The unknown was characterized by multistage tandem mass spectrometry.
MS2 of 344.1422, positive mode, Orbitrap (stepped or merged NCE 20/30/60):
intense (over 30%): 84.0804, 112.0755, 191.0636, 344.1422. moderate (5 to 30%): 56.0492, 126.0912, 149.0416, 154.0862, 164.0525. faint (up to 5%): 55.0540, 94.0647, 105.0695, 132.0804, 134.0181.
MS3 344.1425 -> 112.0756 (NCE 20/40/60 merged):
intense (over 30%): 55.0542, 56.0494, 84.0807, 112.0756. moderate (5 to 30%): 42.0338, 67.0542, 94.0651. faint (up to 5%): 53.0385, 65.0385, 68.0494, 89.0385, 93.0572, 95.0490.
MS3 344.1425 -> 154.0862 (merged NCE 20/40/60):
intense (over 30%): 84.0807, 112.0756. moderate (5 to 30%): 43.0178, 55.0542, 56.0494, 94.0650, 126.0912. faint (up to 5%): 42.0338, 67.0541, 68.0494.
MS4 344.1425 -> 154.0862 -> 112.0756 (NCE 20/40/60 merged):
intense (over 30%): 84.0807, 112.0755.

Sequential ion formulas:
C18H22N3O2S+ -(C12H12N2OS)-> C6H10NO+
C18H22N3O2S+ -(C10H10N2S)-> C8H12NO2+ -(C2H2O)-> C6H10NO+
{"adduct": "[M+H]+", "formula": "C18H21N3O2S", "smiles": "CC(=O)N1CCC(C(=O)Nc2nc(-c3ccccc3C)cs2)CC1"}
